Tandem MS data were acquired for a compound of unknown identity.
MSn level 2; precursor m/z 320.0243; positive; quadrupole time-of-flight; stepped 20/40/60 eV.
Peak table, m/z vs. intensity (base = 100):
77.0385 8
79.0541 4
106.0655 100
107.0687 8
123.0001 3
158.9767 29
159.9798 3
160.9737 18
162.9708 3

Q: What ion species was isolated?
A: [M+H-NH3]+
Q: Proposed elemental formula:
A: C16H14Cl2N2O2
Q: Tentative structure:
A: NC(=O)CN(C(=O)Cc1c(Cl)cccc1Cl)c1ccccc1
